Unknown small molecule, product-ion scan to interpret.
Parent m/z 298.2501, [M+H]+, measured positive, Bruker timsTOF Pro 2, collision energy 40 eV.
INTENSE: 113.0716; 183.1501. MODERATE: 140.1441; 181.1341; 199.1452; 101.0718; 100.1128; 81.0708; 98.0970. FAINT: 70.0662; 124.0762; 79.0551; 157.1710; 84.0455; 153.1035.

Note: [M+H]+ assumed; M = 298.2501 - 1.0073 = 297.2428 Da.
There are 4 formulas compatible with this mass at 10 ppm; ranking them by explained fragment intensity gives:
C16H31N3O2 +4.0 ppm, 100%
C21H31N -9.5 ppm, 19%
C9H28FN9O +9.2 ppm, 11%
m/z 113.0716 fits C16H31N3O2 (as C5H9N2O+) and rules out C21H31N.
The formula C16H31N3O2 best accounts for the observed fragments, at +4.0 ppm and RDBE 3.
Proposed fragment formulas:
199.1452 C10H19N2O2+, loss of C6H13N
183.1501 C10H19N2O+, loss of C6H13NO
181.1341 C10H17N2O+, loss of C6H15NO
140.1441 C9H18N+, loss of C7H14N2O2
113.0716 C5H9N2O+, loss of C11H23NO
101.0718 C4H9N2O+, loss of C12H23NO
100.1128 C6H14N+, loss of C10H18N2O2
98.0970 C6H12N+, loss of C10H20N2O2
81.0708 C6H9+, loss of C10H23N3O2
Substructure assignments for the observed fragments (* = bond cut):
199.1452 *C(C)CNC(=O)NCCC1(O)CCC1
183.1501 *C(=O)NCC(C)N1CCC(C)CC1
181.1341 *C(=O)NCC(C)N1CCC(C)CC1
140.1441 *CC(C)N1CCC(C)CC1
Which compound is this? 3-[2-(1-hydroxycyclobutyl)ethyl]-1-[2-(4-methylpiperidin-1-yl)propyl]urea, C16H31N3O2, SMILES C1CCC1(O)CCNC(=O)NCC(C)N1CCC(C)CC1.
